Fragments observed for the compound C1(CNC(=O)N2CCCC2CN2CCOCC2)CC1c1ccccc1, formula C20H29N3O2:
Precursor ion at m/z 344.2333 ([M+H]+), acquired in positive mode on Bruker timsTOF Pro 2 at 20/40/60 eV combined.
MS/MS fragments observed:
84.081	100	C5H10N+
344.234	97	C20H30N3O2+
171.150	85	C9H19N2O+
131.086	39	C10H11+
91.055	33	C7H7+
127.087	30	C6H11N2O+
257.166	11	C16H21N2O+
197.129	8	C10H17N2O2+
116.063	8	C9H8+
129.070	7	C10H9+
100.076	4	C5H10NO+
112.076	4	C6H10NO+
CCS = 181.9
